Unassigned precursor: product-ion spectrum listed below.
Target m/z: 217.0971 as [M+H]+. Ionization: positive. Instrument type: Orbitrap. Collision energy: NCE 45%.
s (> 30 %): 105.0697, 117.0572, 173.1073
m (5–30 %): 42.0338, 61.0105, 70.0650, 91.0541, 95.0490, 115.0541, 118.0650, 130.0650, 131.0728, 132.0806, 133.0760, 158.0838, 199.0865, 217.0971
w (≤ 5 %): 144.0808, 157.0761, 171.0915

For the [M+H]+ case the neutral comes to 217.0971 - 1.0073 = 216.0898 Da.
4 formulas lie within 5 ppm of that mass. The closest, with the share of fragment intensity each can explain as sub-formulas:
C12H12N2O2 -0.3 ppm, 98%
C9H16ClF3 +2.6 ppm, 0%
C7H13ClN6 +3.7 ppm, 6%
C7H15F3N2S -4.5 ppm, 6%
m/z 173.1073 fits C11H13N2+ from C12H12N2O2 but has no sub-formula in C7H13ClN6.
Of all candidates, C12H12N2O2 explains the product ions best (-0.3 ppm, RDBE 8).
Going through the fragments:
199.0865 C12H11N2O+, loss of water (H2O)
173.1073 C11H13N2+, loss of carbon dioxide (CO2)
171.0915 C11H11N2+, loss of formic acid (or H2O + CO) (CH2O2)
158.0838 C10H10N2+, loss of C2H3O2
157.0761 C10H9N2+, loss of C2H4O2
Confirmed: Cc1nn(-c2ccccc2)c(C)c1C(=O)O (C12H12N2O2).
